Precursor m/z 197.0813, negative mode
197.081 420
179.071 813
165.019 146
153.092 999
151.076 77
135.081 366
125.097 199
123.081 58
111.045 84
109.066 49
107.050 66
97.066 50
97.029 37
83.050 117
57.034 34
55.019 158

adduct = [M-H]-
candidate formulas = C5H15ClN4O2 (+1.1 ppm), C8H16F2OS (-2.1 ppm), C10H14O4 (-3.2 ppm); 4 CHNOPSFCl formulas within 5 ppm
formula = C10H14O4
class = Fatty acids and conjugates
name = 5-(4-methyl-5-oxo-2H-furan-3-yl)pentanoic acid
smiles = CC1=C(CCCCC(=O)O)COC1=O
instrument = Orbitrap ID-X
collision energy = NCE 30%
